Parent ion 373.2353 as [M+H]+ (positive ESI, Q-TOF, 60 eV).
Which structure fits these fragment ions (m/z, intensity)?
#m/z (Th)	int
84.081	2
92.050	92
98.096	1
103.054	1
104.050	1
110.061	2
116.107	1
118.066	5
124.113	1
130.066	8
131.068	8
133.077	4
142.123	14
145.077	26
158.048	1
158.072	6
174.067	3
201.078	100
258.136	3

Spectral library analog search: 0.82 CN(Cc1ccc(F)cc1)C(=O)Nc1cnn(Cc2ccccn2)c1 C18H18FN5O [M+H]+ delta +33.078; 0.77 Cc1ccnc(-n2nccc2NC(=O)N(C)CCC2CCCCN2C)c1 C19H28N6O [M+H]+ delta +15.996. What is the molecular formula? C19H28N6O2. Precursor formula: C19H29N6O2+. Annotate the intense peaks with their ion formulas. 201.078 C10H9N4O+, 142.123 C8H16NO+, 92.050 C6H6N+. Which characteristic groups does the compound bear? tertiary amine, urea, pyridine, morpholine, pyrazole. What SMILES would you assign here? Cc1ccnc(-n2nccc2NC(=O)N(C)CCN2CC(C)OC(C)C2)c1.
